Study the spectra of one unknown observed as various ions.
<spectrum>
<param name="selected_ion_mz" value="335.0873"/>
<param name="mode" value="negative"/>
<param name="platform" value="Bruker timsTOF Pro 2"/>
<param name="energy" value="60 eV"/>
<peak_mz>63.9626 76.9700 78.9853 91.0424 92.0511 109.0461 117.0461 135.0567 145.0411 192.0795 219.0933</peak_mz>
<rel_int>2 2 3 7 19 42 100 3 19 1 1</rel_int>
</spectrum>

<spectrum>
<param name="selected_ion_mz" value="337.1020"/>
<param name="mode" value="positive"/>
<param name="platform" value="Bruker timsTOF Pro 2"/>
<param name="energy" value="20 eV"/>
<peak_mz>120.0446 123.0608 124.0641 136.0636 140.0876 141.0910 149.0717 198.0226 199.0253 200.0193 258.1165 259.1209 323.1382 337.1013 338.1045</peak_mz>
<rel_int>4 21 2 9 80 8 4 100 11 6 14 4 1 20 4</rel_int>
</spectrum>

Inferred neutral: 336.0946 from 335.0873 as [M-H]-; 336.0947 from 337.1020 as [M+H]+
Q: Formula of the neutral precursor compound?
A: C16H17FN2O3S
Q: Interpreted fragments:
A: from the [M-H]- precursor, 145.0411 C8H5N2O-; 117.0461 C7H5N2-; 109.0461 C7H6F-; 92.0511 C6H6N-; 91.0424 C6H5N-
Q: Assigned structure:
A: CS(=O)(=O)Nc1ccccc1C(=O)NCCc1ccccc1F
Q: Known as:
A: N-[2-(2-fluorophenyl)ethyl]-2-methanesulfonamidobenzamide
